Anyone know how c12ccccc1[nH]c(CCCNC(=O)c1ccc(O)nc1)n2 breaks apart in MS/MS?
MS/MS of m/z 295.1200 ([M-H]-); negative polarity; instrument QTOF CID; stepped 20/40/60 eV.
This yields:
BEGIN PEAKS
94.031; 80.2
130.054; 40.8
143.061; 10.0
157.077; 10.0
174.104; 100.0
200.083; 54.1
295.119; 55.4
END PEAKS
CCS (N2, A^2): 166.0
